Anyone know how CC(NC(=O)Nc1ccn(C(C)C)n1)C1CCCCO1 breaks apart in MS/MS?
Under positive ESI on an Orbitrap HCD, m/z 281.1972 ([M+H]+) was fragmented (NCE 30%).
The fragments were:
57.0333	18	C3H5O+
71.0489	7	C4H7O+
95.0853	13	C7H11+
110.0346	9	C4H4N3O+
113.0959	61	C7H13O+
126.1024	48	C6H12N3+
130.1225	100	C7H16NO+
138.1277	8
152.0817	37	C7H10N3O+
155.1544	9
169.1085	19	C7H13N4O+
281.1960	8	C14H25N4O2+
